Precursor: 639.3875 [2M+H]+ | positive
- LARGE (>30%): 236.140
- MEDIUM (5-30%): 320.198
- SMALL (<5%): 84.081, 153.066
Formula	C17H25N3O3
Fragments	320.198 C17H26N3O3+, 236.140 C12H18N3O2+, 153.066 C7H9N2O2+, 84.081 C5H10N+
Diagnostic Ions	84.081 = tetrahydropyridinium (piperidine type)
Groups	amide, pyridine, piperidine
Smiles	CC(C)CC(=O)N1CCC(NC(=O)c2cccc(=O)n2C)CC1
Instrument	Bruker timsTOF Pro 2
Collision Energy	60 eV
Ccs	260.1
